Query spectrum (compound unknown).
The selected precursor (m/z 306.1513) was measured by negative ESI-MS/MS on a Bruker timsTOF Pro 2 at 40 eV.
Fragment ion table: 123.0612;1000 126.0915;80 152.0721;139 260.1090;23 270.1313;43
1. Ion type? [M-H]-
2. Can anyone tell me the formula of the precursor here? C17H21FNO3-
3. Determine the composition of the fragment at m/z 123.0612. C8H8F-
4. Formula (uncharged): C17H22FNO3
5. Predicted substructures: carboxylic acid; amide; benzene ring; aryl fluoride
6. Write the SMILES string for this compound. Cc1cc(F)ccc1CCNC(=O)C1CCCC(C(=O)O)C1
